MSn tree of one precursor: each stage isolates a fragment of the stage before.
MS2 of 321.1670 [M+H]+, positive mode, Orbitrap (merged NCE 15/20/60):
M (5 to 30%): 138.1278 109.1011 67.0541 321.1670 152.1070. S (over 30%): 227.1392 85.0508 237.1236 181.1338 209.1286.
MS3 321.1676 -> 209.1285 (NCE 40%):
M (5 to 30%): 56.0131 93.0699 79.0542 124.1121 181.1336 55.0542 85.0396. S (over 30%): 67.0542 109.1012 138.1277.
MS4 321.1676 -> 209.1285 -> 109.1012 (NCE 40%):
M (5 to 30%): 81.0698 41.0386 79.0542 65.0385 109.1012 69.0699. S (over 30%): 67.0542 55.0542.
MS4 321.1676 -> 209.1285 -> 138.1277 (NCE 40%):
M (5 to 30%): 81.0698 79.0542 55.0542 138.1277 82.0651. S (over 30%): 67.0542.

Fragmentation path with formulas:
C14H21N6O3+ -(C3H4N4O)-> C11H17N2O2+ -(C3H4N2O2)-> C8H13+
C14H21N6O3+ -(C3H4N4O)-> C11H17N2O2+ -(C2HNO2)-> C9H16N+
Question: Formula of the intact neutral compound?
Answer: C14H20N6O3
Question: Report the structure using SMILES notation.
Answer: CCC1CCC2(CC1)NC(=O)N(CC(=O)Nc1ncn[nH]1)C2=O
